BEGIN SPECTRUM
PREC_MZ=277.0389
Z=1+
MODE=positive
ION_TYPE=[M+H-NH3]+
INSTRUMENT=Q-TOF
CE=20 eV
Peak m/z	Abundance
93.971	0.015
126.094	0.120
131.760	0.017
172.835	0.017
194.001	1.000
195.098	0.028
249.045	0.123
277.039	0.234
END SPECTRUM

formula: C11H11N5O3S
neutral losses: CO (carbon monoxide) to 249.045
groups: amide, urea, furan
smiles: NC(=O)C1(NC(=O)Nc2nnc(-c3ccco3)s2)CC1
